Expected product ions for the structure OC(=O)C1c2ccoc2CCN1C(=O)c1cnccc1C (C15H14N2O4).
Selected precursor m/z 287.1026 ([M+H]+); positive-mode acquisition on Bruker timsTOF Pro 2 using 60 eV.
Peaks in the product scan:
high (>30%): 92.0501 [C6H6N+], 120.0451 [C7H6NO+]. mid (5-30%): 122.0609 [C7H8NO+]. low (<5%): 94.0653 [C6H8N+].
CCS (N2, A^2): 166.0
